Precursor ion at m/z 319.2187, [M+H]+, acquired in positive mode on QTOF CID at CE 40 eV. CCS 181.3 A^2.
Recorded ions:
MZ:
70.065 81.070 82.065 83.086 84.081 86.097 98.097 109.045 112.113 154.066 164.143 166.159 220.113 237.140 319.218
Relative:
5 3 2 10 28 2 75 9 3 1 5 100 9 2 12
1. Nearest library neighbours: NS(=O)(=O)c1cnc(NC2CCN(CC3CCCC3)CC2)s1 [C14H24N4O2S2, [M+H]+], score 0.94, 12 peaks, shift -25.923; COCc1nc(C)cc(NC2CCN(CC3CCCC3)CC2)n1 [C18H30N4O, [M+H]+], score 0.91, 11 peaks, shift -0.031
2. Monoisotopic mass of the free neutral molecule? 318.2107
3. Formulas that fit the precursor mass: C21H31Cl (0.0 ppm), C16H28F2N2O2 (-1.4 ppm), C19H27FN2O (+2.1 ppm), C22H26N2 (+5.7 ppm), C16H31FN2OS (-8.5 ppm); 13 CHNOPSFCl formulas within 10 ppm
4. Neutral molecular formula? C19H27FN2O
5. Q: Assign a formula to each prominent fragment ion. 166.159 C11H20N+; 98.097 C6H12N+; 84.081 C5H10N+
6. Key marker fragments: 109.045 = fluorobenzyl, 84.081 = tetrahydropyridinium (piperidine type)
7. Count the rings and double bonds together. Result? 7
8. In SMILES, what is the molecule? O=C(Cc1cccc(F)c1)NC1CCN(CC2CCCC2)CC1
